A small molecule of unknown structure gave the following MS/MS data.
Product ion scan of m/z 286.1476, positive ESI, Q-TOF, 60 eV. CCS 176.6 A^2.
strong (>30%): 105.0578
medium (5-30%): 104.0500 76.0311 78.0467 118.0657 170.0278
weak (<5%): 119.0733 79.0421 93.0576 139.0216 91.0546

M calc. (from [M+H]+): 286.1476 - 1.0073 = 285.1403 Da
Accurate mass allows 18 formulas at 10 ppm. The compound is C14H23NO3S (+1.6 ppm, 4 rings plus double bonds).
Assign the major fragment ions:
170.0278 C7H8NO2S+, loss of C7H16O
119.0733 C8H9N+, loss of C6H15O3S
118.0657 C8H8N+, loss of C6H16O3S
105.0578 C7H7N+, loss of C7H17O3S
104.0500 C7H6N+, loss of C7H18O3S
78.0467 C6H6+, loss of C8H18NO3S
76.0311 C6H4+, loss of C8H20NO3S
Annotation: CCS(=O)(=O)c1ccc(NCC(O)C(C)(C)C)cc1, C14H23NO3S
